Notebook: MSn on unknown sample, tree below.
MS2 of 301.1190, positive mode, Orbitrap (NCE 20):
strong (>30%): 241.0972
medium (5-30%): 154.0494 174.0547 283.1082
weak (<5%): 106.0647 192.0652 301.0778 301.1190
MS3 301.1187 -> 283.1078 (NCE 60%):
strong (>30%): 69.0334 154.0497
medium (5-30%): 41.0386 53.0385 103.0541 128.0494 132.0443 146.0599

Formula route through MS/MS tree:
C16H17N2O4+ -(H2O)-> C16H15N2O3+
- Ion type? [M+H]+
- What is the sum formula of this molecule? C16H16N2O4
- Identified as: 3-[4-(5-cyclopropyl-1,2-oxazole-3-amido)phenyl]propanoic acid
- Which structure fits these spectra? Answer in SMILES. O=C(O)CCc1ccc(NC(=O)c2cc(C3CC3)on2)cc1
